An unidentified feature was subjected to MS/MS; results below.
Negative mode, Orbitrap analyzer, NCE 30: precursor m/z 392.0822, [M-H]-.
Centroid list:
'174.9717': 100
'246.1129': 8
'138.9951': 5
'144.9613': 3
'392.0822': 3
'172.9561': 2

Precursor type [M-H]-; M(neutral) = 392.0822 + 1.0073 = 393.0895 Da.
Searched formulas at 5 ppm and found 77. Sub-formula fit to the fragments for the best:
C10H17FN9O3PS -0.5 ppm, 100%
C19H21ClNO4P -0.5 ppm, 100%
C20H21Cl2NO3 -0.9 ppm, 100%
C14H18F2N3O6P -1.7 ppm, 100%
C14H22Cl2N5O2P +1.7 ppm, 100%
Rather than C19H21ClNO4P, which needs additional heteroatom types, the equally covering C20H21Cl2NO3 is selected (-0.9 ppm, RDBE 10).
Taking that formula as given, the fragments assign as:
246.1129 C14H16NO3-, loss of C6H4Cl2
174.9717 C7H5Cl2O-, loss of C13H15NO2
144.9613 C6H3Cl2-, loss of C14H17NO3
138.9951 C7H4ClO-, loss of C13H16ClNO2
Proposed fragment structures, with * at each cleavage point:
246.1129 *C(O)C(=O)NCC1(c2ccccc2)CCOCC1
174.9717 *C(O)c1cc(Cl)cc(Cl)c1
144.9613 *c1cc(Cl)cc(Cl)c1
This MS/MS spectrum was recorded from O=C(NCC1(c2ccccc2)CCOCC1)C(O)c1cc(Cl)cc(Cl)c1, which has the formula C20H21Cl2NO3.
